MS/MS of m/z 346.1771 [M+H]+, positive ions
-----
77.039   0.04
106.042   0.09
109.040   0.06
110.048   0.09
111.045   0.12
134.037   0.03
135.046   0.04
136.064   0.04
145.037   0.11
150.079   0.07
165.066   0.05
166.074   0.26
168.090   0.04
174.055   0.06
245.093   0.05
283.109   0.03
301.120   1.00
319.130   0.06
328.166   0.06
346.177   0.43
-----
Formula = C18H23N3O4
Groups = amide; benzene ring
Smiles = Cc1ccc(C(=O)N(C)C)cc1OCc1nnc(C2CCCOC2)o1
Instrument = Bruker timsTOF Pro 2
Collision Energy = stepped 20/40/60 eV
Ccs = 176.4
